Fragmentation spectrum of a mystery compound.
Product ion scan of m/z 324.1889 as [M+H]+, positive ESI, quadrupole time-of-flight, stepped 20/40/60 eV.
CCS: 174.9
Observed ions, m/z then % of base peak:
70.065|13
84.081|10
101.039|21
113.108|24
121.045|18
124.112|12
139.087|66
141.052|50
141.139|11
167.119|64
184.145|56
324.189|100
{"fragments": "184.145 C9H18N3O+; 167.119 C9H15N2O+; 141.052 C8H7F2+; 139.087 C7H11N2O+; 113.108 C6H13N2+", "diagnostic_ions": "70.065 = pyrrolinium (proline/pyrrolidine immonium)", "formula": "C17H23F2N3O", "rdbe": "7", "smiles": "N1(C(=O)NC(C)c2ccc(F)cc2F)CCC(N2CCCC2)C1"}
